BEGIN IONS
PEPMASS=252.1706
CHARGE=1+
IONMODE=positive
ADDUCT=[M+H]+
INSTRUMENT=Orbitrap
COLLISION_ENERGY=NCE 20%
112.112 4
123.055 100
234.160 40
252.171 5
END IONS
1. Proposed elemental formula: C13H21N3O2
2. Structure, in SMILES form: C1CCC(C)(O)CCN1C(=O)c1cnn(C)c1C
